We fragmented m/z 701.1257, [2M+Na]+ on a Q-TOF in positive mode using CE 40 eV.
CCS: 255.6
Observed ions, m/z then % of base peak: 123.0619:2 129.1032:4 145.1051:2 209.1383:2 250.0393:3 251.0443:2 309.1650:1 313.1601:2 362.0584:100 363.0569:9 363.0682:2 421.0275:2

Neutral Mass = 339.0678
Formula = C17H13N3O3S
Smiles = O=C1CC(C(=O)Nc2ccc(-c3nc4ccccc4s3)cn2)CO1
